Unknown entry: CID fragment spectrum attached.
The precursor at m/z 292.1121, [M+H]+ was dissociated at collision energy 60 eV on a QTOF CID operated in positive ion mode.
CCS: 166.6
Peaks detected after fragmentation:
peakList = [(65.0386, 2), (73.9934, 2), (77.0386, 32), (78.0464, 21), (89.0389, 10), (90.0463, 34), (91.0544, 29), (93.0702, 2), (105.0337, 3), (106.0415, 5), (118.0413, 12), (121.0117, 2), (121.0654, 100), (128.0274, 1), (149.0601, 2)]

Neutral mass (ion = [M+H]+): 292.1121 - 1.0073 = 291.1048 Da.
35 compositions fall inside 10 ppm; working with C14H17N3O2S (+2.3 ppm; RDBE 8).
Going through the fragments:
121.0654 C8H9O+, loss of C6H9N3OS
105.0337 C7H5O+, loss of C7H13N3OS; benzoyl
91.0544 C7H7+, loss of C7H11N3O2S; benzyl/tropylium
90.0463 C7H6+, loss of C7H12N3O2S
89.0389 C7H5+, loss of C7H13N3O2S
78.0464 C6H6+, loss of C8H12N3O2S
77.0386 C6H5+, loss of C8H13N3O2S; phenyl
Pieces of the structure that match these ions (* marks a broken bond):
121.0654 *Cc1ccc(C(*)=O)cc1
105.0337 *C(=O)c1ccc(*)cc1
91.0544 *Cc1ccc(*)cc1
90.0463 *Cc1ccc(*)cc1
The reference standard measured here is methyl 4-({[3-(propan-2-yl)-1H-1,2,4-triazol-5-yl]sulfanyl}methyl)benzoate, C14H17N3O2S, COC(=O)c1ccc(CSc2nc(C(C)C)n[nH]2)cc1.
